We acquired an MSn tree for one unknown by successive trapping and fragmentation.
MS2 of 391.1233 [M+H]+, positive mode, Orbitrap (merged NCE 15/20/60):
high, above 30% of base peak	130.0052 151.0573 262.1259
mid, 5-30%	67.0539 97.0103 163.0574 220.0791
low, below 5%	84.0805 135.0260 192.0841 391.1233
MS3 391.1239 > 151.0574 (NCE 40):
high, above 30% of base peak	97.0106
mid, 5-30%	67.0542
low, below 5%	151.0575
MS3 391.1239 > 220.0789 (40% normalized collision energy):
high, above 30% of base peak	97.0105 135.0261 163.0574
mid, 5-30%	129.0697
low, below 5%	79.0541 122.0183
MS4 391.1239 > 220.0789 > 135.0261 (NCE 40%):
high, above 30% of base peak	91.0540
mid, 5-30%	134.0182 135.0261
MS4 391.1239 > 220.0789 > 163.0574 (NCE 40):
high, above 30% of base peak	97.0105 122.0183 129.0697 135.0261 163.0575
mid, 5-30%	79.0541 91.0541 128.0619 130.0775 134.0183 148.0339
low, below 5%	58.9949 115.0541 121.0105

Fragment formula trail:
C20H24ClN2O2S+ -(C11H13ClN2O2)-> C9H11S+
C20H24ClN2O2S+ -(C8H10ClNO)-> C12H14NOS+ -(C4H7NO)-> C8H7S+
C20H24ClN2O2S+ -(C8H10ClNO)-> C12H14NOS+ -(C2H3NO)-> C10H11S+
Best-fit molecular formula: C20H23ClN2O2S. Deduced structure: O=C(N1CCC(Oc2ccncc2Cl)CC1)C1(c2cccs2)CCCC1.
